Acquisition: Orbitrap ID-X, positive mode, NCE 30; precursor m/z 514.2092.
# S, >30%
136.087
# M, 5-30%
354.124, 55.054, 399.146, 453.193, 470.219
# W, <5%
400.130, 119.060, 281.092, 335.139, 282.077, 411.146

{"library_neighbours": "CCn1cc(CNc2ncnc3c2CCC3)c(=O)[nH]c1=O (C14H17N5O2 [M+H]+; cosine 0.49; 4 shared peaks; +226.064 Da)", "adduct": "[M+H]+", "neutral_mass": "513.2012", "candidate_formulas": "C28H27N5O5 (+1.4 ppm), C18H34F3NO12 (-2.7 ppm), C20H37ClF4NO5P (-2.9 ppm), C21H36FNO10S (-4.8 ppm); 162 CHNOPSFCl formulas within 5 ppm", "formula": "C28H27N5O5", "precursor_ion": "C28H28N5O5+", "fragments": "470.219 C27H28N5O3+, 453.193 C27H25N4O3+, 400.130 C23H18N3O4+, 399.146 C23H19N4O3+, 354.124 C22H16N3O2+, 136.087 C7H10N3+, 119.060 C7H7N2+, 55.054 C4H7+", "neutral_losses": "CO2 (carbon dioxide) to 470.219", "name": "Avoralstat", "smiles": "C=Cc1cc(C(=O)Nc2ccc(C(=N)N)cc2)c(-c2ccc(C(=O)NCC3CC3)nc2C(=O)O)cc1OC"}
